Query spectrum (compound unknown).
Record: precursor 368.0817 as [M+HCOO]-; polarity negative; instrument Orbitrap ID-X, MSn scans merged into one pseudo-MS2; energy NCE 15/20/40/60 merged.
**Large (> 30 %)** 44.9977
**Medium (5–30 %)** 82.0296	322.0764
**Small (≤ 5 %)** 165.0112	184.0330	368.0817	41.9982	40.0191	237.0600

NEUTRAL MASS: 323.0837
PRECURSOR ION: C16H16ClFN3O4-
FRAGMENTS: 322.0764 C15H14ClFN3O2-; 82.0296 C4H4NO-
NEUTRAL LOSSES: CH2O2 (formic acid from the adduct) to 322.0764
FORMULA: C15H15ClFN3O2
RDBE: 9
GROUPS: urea; benzene ring; aryl fluoride; aryl chloride
SMILES: Cc1cc(CNC(=O)NC2CC2c2ccc(Cl)c(F)c2)no1
